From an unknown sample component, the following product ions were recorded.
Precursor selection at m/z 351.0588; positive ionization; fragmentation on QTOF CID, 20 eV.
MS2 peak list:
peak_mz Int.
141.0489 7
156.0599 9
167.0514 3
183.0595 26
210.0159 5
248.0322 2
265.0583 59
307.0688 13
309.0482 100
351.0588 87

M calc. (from [M+H]+): 351.0588 - 1.0073 = 350.0515 Da
formula_candidates=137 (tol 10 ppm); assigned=C14H14N4O3S2; error=+2.3 ppm; rdbe=10
Diagnostic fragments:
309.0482 C12H13N4O2S2+, loss of ketene (C2H2O)
307.0688 C13H15N4OS2+, loss of CO2
265.0583 C11H13N4S2+, loss of C3H2O3
183.0595 C8H11N2OS+, loss of C6H4N2O2S
141.0489 C6H9N2S+, loss of C8H6N2O3S
Substructure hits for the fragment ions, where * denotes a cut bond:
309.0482 *N(CC)c1nc(Cn2nc(-c3cccs3)oc2=O)cs1
183.0595 *Cc1csc(N(CC)C(C)=O)n1
141.0489 *Cc1csc(N(*)CC)n1
Answer: C14H14N4O3S2, CCN(C(C)=O)c1nc(Cn2nc(-c3cccs3)oc2=O)cs1
